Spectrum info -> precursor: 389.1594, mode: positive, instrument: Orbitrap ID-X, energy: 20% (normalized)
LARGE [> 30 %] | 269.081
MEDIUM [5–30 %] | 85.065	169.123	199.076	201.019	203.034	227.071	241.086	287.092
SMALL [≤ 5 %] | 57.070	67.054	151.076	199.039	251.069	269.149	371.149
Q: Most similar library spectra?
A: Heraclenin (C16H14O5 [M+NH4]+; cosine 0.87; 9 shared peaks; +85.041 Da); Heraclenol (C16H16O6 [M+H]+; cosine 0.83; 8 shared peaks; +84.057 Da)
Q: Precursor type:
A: [M+H]+
Q: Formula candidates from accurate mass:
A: C21H24O7 (-0.2 ppm), C17H29ClN4S2 (-0.2 ppm), C18H25FO8 (-3.1 ppm), C22H20N4O3 (-3.7 ppm); 60 CHNOPSFCl formulas within 5 ppm
Q: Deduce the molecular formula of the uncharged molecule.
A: C21H24O7
Q: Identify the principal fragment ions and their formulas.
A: 287.092 C16H15O5+, 269.081 C16H13O4+, 241.086 C15H13O3+, 203.034 C11H7O4+, 201.019 C11H5O4+
Q: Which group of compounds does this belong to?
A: Phenylpropanoids and polyketides > Coumarins and derivatives > Furanocoumarins
Q: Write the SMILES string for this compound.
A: CC(C)CC(=O)OC(COc1c2occc2cc2ccc(=O)oc12)C(C)(C)O
Q: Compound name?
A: Heraclenol 2'-O-isovalerate
